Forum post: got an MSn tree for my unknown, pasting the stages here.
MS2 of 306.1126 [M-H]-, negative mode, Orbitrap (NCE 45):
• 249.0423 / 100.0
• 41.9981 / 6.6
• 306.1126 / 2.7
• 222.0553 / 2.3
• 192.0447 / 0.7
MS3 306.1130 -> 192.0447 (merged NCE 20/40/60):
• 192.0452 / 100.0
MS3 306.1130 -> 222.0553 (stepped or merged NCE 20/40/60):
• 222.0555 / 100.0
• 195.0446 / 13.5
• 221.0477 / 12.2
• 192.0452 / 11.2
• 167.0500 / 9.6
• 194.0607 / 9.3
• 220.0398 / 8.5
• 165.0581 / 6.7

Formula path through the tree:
C19H16NO3- -(C6H10O2)-> C13H6NO-
C19H16NO3- -(C5H8O)-> C14H8NO2-
What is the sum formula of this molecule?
C19H17NO3
Class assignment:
Phenanthraquinones
Propose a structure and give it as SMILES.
CC(C)(C)C(=O)Nc1ccc2c(c1)C(=O)C(=O)c1ccccc1-2
